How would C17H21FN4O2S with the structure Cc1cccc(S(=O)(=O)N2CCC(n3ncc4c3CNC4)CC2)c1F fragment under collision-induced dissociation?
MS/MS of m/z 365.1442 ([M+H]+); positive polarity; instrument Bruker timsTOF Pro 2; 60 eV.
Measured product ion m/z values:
DOMINANT (over 30%):
109.0451
INTERMEDIATE (5 to 30%):
83.0291, 125.0400, 146.0716, 173.0069
MINOR (up to 5%):
119.0605, 147.0780, 175.1104
CCS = 176.2
